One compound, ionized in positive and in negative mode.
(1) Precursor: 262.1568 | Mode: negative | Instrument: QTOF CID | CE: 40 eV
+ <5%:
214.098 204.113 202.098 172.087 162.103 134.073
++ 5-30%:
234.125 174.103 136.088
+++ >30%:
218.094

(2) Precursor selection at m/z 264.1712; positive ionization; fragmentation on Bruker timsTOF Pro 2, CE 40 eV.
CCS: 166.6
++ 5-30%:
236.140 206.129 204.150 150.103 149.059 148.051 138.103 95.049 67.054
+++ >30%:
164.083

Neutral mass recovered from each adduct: 263.1641 from 262.1568 as [M-H]-, 263.1639 from 264.1712 as [M+H]+.
1. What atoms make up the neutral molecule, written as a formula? C14H21N3O2
2. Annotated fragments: from the [M-H]- precursor, 234.125 C12H16N3O2-, 218.094 C11H12N3O2-, 202.098 C11H12N3O-, 174.103 C10H12N3-, 136.088 C7H10N3-
3. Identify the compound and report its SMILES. COCC1(C(=O)Nc2cnc(C(C)C)nc2)CCC1
